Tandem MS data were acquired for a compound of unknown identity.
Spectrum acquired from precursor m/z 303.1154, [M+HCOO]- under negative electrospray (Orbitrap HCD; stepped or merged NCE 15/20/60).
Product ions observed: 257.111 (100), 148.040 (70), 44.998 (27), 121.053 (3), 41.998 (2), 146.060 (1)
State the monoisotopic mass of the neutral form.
258.1180
Write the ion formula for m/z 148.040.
C8H6NO2-
What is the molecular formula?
C12H16F2N2O2
Elucidated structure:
Cc1ccc(NC(=O)C(C)N)cc1OCC(F)F
